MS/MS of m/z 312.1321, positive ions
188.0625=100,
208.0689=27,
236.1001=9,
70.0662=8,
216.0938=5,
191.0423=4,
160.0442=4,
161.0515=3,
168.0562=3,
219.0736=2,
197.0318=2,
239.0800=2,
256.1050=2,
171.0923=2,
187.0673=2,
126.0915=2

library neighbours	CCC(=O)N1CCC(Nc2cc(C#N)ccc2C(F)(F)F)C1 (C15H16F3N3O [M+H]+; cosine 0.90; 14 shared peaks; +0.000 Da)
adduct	[M+H]+
neutral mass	311.1245
candidate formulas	C15H16F3N3O (+0.9 ppm), C17H20ClF2N (-1.3 ppm), C12H26ClN3S2 (-2.7 ppm), C15H19F2N3S (-6.3 ppm); 36 CHNOPSFCl formulas within 10 ppm
formula	C15H16F3N3O
fragments	70.0662 C4H8N+
diagnostic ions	70.0662 = pyrrolinium (proline/pyrrolidine immonium)
smiles	CCC(=O)N1CCC(Nc2ccc(C(F)(F)F)c(C#N)c2)C1
name	5-[(1-propanoylpyrrolidin-3-yl)amino]-2-(trifluoromethyl)benzonitrile
instrument	Bruker timsTOF Pro 2
collision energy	40 eV
ccs	172.3
